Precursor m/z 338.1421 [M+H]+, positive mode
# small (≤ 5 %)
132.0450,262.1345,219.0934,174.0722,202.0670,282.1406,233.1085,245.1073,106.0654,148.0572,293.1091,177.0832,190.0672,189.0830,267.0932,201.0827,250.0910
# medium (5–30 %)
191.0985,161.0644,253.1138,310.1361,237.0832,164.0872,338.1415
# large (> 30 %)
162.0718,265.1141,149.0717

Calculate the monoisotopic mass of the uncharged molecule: 337.1339
Which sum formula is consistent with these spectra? C18H16FN5O
Groups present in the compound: amide; benzene ring; indole; aryl fluoride
Structure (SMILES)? O=C(Cn1nnc2ccccc21)NCCc1c[nH]c2ccc(F)cc12
Instrument: Bruker timsTOF Pro 2
Energy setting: 20 eV
Collision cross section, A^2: 172.3
